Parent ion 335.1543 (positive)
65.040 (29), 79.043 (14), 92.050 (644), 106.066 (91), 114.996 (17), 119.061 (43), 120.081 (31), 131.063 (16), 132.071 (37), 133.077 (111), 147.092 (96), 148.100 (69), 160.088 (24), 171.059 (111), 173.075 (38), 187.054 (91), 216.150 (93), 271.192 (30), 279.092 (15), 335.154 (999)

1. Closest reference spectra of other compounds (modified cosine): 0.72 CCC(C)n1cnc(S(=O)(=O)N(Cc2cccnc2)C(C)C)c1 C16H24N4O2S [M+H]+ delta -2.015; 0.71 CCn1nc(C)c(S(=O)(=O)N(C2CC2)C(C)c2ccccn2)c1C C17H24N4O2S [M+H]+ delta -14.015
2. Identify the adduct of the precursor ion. [M+H]+
3. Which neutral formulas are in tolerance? C14H16F2N8 (+1.3 ppm), C16H22N4O2S (+2.0 ppm), C13H26N4O2S2 (-8.1 ppm), C13H18N8O3 (-9.5 ppm); 53 CHNOPSFCl formulas within 10 ppm
4. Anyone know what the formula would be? C16H22N4O2S
5. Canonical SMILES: CC(C)Cn1cnc(S(=O)(=O)N(Cc2cccnc2)C2CC2)c1
6. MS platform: Bruker timsTOF Pro 2
7. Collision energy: stepped 20/40/60 eV
8. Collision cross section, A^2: 182.1
